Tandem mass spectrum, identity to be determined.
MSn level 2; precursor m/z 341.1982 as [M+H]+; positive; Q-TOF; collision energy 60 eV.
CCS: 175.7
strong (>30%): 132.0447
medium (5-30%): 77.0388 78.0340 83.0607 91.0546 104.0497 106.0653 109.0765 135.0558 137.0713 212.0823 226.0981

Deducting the [M+H]+ adduct from the precursor gives 341.1982 - 1.0073 = 340.1909 Da.
36 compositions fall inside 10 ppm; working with C19H24N4O2 (+2.9 ppm; RDBE 10).
The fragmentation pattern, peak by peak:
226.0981 C13H12N3O+, loss of C6H13NO
137.0713 C7H9N2O+, loss of C12H16N2O
135.0558 C7H7N2O+, loss of C12H18N2O
132.0447 C8H6NO+, loss of C11H19N3O
109.0765 C6H9N2+, loss of C13H16N2O2
106.0653 C7H8N+, loss of C12H17N3O2
104.0497 C7H6N+, loss of C12H19N3O2
91.0546 C7H7+, loss of C12H18N4O2; benzyl/tropylium
77.0388 C6H5+, loss of C13H20N4O2; phenyl
Substructures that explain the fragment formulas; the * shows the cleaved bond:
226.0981 *c1cccc(NC(=O)c2cc(CC)nn2C)c1
137.0713 *C(=O)c1cc(CC)nn1C
135.0558 *C(=O)c1cc(CC)nn1C
132.0447 *Cc1cccc(NC(*)=O)c1
The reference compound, C(c1cccc(NC(=O)c2cc(CC)nn2C)c1)N1CCCCC1=O, has the formula C19H24N4O2.
